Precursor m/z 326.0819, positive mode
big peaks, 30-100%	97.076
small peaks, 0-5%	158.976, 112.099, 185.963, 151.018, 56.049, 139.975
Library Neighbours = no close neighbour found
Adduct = [M+H]+
Formula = C15H17Cl2N3O
Smiles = COc1c(C(C#N)N2N=C(C)CC2(C)C)ccc(Cl)c1Cl
Instrument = Orbitrap ID-X
Collision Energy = 60% (normalized)
